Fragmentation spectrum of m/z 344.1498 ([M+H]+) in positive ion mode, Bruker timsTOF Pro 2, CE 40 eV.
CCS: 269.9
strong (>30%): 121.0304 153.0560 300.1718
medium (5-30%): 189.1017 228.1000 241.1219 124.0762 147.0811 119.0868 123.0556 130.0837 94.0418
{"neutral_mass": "343.1420", "precursor_ion": "C19H22NO5+", "fragments": "153.0560 C8H9O3+, 147.0811 C10H11O+, 124.0762 C7H10NO+, 121.0304 C7H5O2+, 119.0868 C9H11+", "formula": "C19H21NO5", "rdbe": "10", "groups": "ester; amide; methoxy; benzene ring; furan", "smiles": "COC(=O)c1cc(CNC(=O)C2Cc3cc(C)c(C)cc3O2)oc1C"}
